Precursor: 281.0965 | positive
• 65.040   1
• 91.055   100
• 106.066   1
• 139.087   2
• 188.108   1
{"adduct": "[M+H]+", "candidate_formulas": "C8H11F3N6O2 (-1.2 ppm), C10H15ClF2N4O (-3.6 ppm), C13H16N2O3S (+3.8 ppm); 35 CHNOPSFCl formulas within 10 ppm", "formula": "C13H16N2O3S", "fragments": "91.055 C7H7+", "diagnostic_ions": "91.055 = benzyl/tropylium", "groups": "sulfonamide; benzene ring", "smiles": "CC(C)c1cc(NS(=O)(=O)Cc2ccccc2)no1", "instrument": "Bruker timsTOF Pro 2", "collision_energy": "40 eV", "ccs": "158.8"}
